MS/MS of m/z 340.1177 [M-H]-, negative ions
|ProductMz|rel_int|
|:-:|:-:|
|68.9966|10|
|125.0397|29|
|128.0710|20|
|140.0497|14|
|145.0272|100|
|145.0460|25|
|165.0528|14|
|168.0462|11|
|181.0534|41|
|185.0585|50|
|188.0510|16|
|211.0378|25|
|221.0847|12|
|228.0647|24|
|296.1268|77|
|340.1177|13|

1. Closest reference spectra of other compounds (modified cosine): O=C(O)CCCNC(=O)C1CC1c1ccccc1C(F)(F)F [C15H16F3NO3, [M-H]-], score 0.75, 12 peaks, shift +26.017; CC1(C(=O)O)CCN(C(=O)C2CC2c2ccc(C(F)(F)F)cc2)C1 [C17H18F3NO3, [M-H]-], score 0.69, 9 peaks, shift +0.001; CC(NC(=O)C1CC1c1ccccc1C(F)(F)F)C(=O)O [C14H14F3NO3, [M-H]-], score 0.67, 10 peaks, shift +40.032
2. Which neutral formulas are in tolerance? C13H20N5O4P (-0.9 ppm), C14H20ClN5O3 (-1.4 ppm), C17H18F3NO3 (+3.2 ppm), C15H23N3O2S2 (+5.3 ppm), C17H24ClNO2S (+9.8 ppm); 59 CHNOPSFCl formulas within 10 ppm
3. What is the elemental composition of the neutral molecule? C17H18F3NO3
4. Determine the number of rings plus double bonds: 8
5. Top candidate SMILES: CC1(C(=O)O)CCN(C(=O)C2CC2c2ccccc2C(F)(F)F)C1
6. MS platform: Bruker timsTOF Pro 2
7. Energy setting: 40 eV
8. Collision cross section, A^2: 187.9
